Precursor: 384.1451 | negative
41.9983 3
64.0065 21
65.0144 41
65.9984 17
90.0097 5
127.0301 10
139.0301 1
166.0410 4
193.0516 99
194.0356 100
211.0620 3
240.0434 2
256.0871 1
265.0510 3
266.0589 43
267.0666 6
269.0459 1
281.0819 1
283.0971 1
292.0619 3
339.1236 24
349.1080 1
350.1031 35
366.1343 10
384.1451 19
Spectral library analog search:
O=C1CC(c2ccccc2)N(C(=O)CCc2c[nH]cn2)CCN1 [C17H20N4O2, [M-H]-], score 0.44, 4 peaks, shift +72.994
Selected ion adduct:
[M-H]-
What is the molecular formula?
C22H19N5O2
Which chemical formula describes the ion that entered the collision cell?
C22H18N5O2-
Exercise: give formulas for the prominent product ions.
350.1031 C21H12N5O-, 339.1236 C21H15N4O-, 194.0356 C11H4N3O-, 193.0516 C11H5N4-, 65.0144 C3HN2-
Which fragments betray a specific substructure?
41.9983 = cyanate
Assigned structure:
Cc1ccc(C(=O)NC2CC2)cc1-n1ncc(C(=O)c2cccc(C#N)c2)c1N
Identified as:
Acumapimod
Instrument:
Orbitrap ID-X, MSn scans merged into one pseudo-MS2
CE:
NCE 20/30/40/60 merged
